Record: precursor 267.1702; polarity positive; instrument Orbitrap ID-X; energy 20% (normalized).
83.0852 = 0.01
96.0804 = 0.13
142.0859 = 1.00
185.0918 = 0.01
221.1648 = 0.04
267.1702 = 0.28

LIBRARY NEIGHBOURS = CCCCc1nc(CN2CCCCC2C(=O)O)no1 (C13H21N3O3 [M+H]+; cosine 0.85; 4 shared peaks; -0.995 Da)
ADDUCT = [M+H]+
FORMULA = C14H22N2O3
PRECURSOR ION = C14H23N2O3+
FRAGMENTS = 221.1648 C13H21N2O+; 142.0859 C7H12NO2+; 96.0804 C6H10N+
NEUTRAL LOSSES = CH2O2 (formic acid (or H2O + CO)) to 221.1648
GROUPS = carboxylic acid, urea, piperidine, pyrrolidine
SMILES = O=C(O)C1C2CCC(C2)N1C(=O)NC1CCCCC1
